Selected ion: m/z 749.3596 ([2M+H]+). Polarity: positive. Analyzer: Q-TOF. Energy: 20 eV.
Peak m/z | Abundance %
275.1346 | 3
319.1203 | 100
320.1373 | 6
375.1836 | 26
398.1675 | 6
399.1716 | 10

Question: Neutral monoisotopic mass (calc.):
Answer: 374.1754
Question: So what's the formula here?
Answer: C19H23FN4O3
Question: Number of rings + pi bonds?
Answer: 10
Question: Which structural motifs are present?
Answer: amide; carbamate; benzene ring; pyrazole; aryl fluoride
Question: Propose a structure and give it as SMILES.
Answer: c1(C(=O)NCC2CN(C(=O)OC(C)(C)C)C2)ccn(-c2ccccc2F)n1
Question: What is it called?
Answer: tert-butyl 3-({[1-(2-fluorophenyl)-1H-pyrazol-3-yl]formamido}methyl)azetidine-1-carboxylate
